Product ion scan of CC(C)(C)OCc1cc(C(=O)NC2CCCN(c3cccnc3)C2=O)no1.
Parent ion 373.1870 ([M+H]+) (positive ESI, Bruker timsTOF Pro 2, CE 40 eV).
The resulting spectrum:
m/z, norm. int., label
107.061, 53, C6H7N2+
147.092, 1000, C9H11N2+
175.088, 57, C10H11N2O+
176.095, 30, C10H12N2O+
190.098, 24, C10H12N3O+
218.093, 187, C11H12N3O2+
317.125, 92, C15H17N4O4+
Ion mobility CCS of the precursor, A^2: 203.9
